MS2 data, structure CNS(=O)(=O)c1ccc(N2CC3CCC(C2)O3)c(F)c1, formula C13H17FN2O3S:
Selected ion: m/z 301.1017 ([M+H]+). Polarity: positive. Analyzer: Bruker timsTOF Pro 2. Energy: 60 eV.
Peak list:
77.040 = 6; 109.045 = 3 = C7H6F+; 121.033 = 4; 122.041 = 8 = C7H5FN+; 123.049 = 35; 126.037 = 3 = C6H8NS+; 128.051 = 21; 135.049 = 5; 136.057 = 3 = C8H7FN+; 137.064 = 4; 147.049 = 9; 148.057 = 100 = C9H7FN+; 161.065 = 12; 173.065 = 3; 189.096 = 4; 217.045 = 10 = C8H10FN2O2S+
Collision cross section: 167.6
